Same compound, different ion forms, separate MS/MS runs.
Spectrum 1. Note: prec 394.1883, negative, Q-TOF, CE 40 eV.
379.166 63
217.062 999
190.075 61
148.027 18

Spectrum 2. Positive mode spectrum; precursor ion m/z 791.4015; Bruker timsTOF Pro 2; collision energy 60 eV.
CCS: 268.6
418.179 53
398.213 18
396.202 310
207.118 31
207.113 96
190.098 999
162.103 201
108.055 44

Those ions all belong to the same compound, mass 395.1956 from 394.1883 as [M-H]-, 395.1971 from 791.4015 as [2M+H]+.
Q: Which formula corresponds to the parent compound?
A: C21H25N5O3
Q: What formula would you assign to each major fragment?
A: from the [M-H]- precursor, 379.166 C20H21N5O3-; 217.062 C11H9N2O3-
Q: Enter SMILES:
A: COc1ccc(NC(=O)C2CCN(c3ncccn3)CC2)cc1N1CCCC1=O
